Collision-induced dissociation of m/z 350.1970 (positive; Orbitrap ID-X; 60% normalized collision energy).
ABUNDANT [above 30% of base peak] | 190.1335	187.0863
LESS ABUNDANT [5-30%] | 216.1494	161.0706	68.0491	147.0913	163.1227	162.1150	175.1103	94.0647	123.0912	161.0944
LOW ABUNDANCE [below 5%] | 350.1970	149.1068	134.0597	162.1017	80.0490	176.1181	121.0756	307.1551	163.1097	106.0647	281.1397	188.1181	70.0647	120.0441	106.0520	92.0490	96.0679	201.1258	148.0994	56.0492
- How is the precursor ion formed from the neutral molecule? [M+H]+
- Assigned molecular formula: C20H23N5O
- Structure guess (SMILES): C(C)c1cc(N2CCN(c3nc4ccccc4o3)CC2)nc(C2CC2)n1
